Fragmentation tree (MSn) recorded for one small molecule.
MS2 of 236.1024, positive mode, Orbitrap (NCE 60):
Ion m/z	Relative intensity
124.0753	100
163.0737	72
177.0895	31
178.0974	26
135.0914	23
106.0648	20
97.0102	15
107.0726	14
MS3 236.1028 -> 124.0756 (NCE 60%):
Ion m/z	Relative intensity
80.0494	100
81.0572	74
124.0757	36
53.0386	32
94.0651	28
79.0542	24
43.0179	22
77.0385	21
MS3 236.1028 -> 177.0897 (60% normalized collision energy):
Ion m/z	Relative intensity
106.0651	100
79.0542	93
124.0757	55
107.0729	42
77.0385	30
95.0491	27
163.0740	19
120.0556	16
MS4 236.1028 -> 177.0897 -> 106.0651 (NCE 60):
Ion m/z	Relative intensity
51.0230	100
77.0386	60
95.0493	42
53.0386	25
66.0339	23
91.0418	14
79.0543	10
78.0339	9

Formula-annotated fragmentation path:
C11H14N3O3+ -(C2H3O2)-> C9H11N3O+
1. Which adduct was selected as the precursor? [M+H]+
2. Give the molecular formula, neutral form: C11H13N3O3
3. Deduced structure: Cc1cc(C)c2c(OCC(=O)O)nn(C)c2n1
